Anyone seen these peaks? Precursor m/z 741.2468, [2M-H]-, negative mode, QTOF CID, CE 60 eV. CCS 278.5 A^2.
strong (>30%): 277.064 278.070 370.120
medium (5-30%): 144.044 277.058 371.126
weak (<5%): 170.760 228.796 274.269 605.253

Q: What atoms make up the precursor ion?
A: C44H33N6O6-
Q: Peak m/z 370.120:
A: C22H16N3O3-
Q: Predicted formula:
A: C22H17N3O3
Q: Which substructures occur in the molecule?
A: amide; benzene ring; pyridine
Q: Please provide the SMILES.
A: O=C(Nc1cccc(OCc2ccccn2)c1)c1c[nH]c(=O)c2ccccc12
